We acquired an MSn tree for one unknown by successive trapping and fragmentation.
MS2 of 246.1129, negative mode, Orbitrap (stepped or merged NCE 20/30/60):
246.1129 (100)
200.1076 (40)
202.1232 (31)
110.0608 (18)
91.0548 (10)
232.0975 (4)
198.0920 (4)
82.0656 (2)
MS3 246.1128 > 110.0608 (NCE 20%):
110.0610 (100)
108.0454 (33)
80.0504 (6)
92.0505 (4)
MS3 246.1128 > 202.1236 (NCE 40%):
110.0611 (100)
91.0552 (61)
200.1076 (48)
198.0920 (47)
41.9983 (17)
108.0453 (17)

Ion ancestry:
C14H16NO3- -(C8H8O2)-> C6H8NO-
C14H16NO3- -(CO2)-> C13H16NO-
{"adduct": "[M-H]-", "formula": "C14H17NO3", "smiles": "Cc1ccc(C(=O)N2CCCCC2C(=O)O)cc1", "name": "1-(4-METHYLBENZOYL)PIPERIDINE-2-CARBOXYLIC ACID"}
